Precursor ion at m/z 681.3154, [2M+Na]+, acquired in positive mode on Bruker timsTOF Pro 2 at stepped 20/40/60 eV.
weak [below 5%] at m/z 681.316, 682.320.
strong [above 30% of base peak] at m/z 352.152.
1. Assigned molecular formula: C19H23NO4
